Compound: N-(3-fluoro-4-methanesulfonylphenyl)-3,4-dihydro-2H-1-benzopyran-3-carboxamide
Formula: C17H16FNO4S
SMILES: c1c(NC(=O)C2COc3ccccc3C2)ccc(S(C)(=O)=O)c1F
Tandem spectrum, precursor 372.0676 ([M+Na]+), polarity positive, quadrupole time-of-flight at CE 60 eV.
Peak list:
77.038:150 77.040:81 81.071:70 100.037:110 103.055:999 115.055:231 131.046:174 131.049:209 145.064:106 159.053:95 162.075:124 170.073:197
CCS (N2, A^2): 198.2
